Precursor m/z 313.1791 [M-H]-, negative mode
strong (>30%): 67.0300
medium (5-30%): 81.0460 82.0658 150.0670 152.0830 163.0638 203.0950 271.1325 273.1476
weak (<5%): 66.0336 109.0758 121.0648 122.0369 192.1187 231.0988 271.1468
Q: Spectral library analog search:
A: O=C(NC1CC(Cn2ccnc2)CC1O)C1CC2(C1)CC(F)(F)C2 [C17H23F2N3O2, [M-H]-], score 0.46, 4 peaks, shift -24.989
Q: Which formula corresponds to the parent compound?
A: C16H22N6O
Q: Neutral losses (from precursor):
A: C3H6 (propene) to 271.1325
Q: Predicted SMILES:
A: CC(C)n1nccc1C(=O)NCc1nnc(C2CC2)n1C1CC1
Q: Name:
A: N-[(4,5-dicyclopropyl-4H-1,2,4-triazol-3-yl)methyl]-1-(propan-2-yl)-1H-pyrazole-5-carboxamide
Q: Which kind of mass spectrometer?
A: Bruker timsTOF Pro 2
Q: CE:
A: 40 eV
Q: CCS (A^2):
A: 181.0
